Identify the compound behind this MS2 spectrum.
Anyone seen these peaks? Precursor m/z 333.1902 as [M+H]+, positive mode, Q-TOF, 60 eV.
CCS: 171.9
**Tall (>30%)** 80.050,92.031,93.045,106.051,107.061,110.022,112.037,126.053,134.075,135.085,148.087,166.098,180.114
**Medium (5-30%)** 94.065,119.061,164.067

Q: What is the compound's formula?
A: C15H23F3N4O
Q: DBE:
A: 5
Q: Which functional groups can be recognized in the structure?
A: methoxy; tertiary amine; aniline nitrogen; pyrimidine; trifluoromethyl
Q: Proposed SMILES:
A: n1c(N2CCN(CC(F)(F)F)CC(C)C2)cc(C)nc1COC
Q: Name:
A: 1-[2-(methoxymethyl)-6-methylpyrimidin-4-yl]-6-methyl-4-(2,2,2-trifluoroethyl)-1,4-diazepane
